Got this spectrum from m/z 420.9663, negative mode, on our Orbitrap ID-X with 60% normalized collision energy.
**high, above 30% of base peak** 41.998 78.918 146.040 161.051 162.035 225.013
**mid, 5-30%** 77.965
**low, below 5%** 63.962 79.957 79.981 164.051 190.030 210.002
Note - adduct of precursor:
[M-H]-
Best-fit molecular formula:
C17H12BrFN2O3S
Give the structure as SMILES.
O=C(Cc1ccc(Br)cc1)NS(=O)(=O)c1ccc(F)c2ncccc12
